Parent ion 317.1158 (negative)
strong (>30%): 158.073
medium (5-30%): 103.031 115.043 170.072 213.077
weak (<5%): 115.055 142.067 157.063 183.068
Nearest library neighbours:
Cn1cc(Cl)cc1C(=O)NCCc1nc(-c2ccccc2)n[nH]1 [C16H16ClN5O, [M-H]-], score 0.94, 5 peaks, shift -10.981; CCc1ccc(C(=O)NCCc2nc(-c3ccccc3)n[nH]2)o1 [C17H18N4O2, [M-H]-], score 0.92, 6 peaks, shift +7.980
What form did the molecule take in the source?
[M-H]-
Possible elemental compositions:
C17H14N6O (+0.5 ppm), C7H20F2N8S2 (+3.3 ppm), C16H18F4O2 (-3.8 ppm), C11H24F2N2O2S2 (-5.2 ppm); 53 CHNOPSFCl formulas within 10 ppm
Write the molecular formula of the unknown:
C17H14N6O
Write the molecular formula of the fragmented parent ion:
C17H13N6O-
Label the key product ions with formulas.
213.077 C11H9N4O-, 170.072 C10H8N3-, 158.073 C9H8N3-
Translate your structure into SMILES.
N#Cc1ccc(C(=O)NCCc2nc(-c3ccccc3)n[nH]2)nc1
Known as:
5-cyano-N-[2-(3-phenyl-1H-1,2,4-triazol-5-yl)ethyl]pyridine-2-carboxamide
Instrument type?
Bruker timsTOF Pro 2
Energy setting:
40 eV
CCS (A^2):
179.6
